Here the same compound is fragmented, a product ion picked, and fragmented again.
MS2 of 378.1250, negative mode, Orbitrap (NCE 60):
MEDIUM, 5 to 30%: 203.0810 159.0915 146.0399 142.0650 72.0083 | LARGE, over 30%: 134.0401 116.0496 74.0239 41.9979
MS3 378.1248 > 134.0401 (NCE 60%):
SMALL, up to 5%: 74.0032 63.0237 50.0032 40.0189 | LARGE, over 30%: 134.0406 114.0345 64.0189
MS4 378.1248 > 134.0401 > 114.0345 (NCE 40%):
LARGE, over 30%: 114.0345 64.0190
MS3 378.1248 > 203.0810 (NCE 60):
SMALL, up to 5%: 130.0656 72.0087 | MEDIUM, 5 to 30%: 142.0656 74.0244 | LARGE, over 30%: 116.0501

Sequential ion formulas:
C21H17FN3O3- -(C13H12N2O3)-> C8H5FN- -(FH)-> C8H4N-
Ionization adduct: [M-H]-. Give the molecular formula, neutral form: C21H18FN3O3. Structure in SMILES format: O=C(Cn1ccc2ccc(F)cc21)NC(Cc1c[nH]c2ccccc12)C(=O)O.
